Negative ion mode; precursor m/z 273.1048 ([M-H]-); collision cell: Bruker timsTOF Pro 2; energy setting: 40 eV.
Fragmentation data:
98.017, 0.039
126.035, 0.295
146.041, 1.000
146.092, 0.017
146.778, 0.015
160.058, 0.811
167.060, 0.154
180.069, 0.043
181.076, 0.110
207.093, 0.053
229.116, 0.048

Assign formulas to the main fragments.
229.116 C14H14FN2-; 207.093 C14H11N2-; 180.069 C12H8N2-; 160.058 C10H7FN-; 146.041 C9H5FN-; 126.035 C9H4N-
The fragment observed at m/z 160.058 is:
C10H7FN-
Which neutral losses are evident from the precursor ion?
CO2 (carbon dioxide) to 229.116
Elemental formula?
C15H15FN2O2
How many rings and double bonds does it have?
9
Write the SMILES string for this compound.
O=C(O)C1CCN(Cc2cc(F)cc3cccnc23)C1
